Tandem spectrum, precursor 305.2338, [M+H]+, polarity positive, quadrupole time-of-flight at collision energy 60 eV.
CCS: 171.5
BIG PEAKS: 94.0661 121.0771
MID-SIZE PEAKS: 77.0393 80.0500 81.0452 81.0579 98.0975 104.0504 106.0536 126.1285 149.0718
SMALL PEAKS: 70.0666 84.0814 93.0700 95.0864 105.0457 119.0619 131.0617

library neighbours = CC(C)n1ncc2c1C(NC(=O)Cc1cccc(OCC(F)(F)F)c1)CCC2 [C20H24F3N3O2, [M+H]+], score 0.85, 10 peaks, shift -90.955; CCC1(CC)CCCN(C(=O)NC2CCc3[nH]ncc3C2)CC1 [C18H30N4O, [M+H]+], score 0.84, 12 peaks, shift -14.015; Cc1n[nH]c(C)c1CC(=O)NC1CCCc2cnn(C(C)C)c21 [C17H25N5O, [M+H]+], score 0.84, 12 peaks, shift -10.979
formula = C17H28N4O
fragments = 149.0718 C8H9N2O+, 126.1285 C8H16N+, 121.0771 C7H9N2+, 98.0975 C6H12N+, 94.0661 C6H8N+
diagnostic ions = 84.0814 = tetrahydropyridinium (piperidine type)
smiles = N1(C)CCCCC1CCN(C)C(=O)C1CCc2[nH]ncc2C1
